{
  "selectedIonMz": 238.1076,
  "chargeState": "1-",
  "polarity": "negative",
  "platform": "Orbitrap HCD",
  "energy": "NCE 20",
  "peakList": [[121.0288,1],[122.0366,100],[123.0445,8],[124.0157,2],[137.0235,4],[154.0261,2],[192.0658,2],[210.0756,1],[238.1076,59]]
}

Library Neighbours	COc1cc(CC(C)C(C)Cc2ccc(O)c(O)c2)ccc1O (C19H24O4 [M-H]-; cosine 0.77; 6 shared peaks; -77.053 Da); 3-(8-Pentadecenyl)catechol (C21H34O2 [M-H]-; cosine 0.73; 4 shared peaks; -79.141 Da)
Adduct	[M-H]-
Formula	C12H17NO4
Fragments	123.0445 C7H7O2-, 122.0366 C7H6O2-
Class	Benzene and substituted derivatives / Phenethylamines
Name	Methyldopate
Smiles	CCOC(=O)C(C)(N)Cc1ccc(O)c(O)c1
